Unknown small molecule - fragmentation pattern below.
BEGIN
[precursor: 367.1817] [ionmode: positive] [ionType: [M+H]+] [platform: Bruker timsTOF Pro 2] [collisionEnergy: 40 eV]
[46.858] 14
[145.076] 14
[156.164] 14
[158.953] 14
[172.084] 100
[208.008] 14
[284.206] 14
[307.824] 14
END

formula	C19H24F2N2O3
smiles	CNC(=O)C1CCN(C(=O)C2(c3ccc(F)cc3F)CCOCC2)CC1
